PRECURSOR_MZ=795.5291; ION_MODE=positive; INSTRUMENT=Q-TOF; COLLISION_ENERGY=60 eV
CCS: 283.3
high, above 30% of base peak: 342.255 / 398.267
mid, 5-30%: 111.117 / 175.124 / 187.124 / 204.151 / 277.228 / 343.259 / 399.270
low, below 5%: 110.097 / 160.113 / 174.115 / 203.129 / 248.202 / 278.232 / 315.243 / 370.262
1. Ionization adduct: [2M+H]+
2. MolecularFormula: C21H31N7O
3. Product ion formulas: 398.267 C21H32N7O+, 277.228 C17H29N2O+, 187.124 C12H15N2+, 175.124 C11H15N2+, 111.117 C8H15+
4. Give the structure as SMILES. C1CCC2CN(c3ccc4nnnn4n3)CC12CNC(=O)C1(C)CCCCCC1
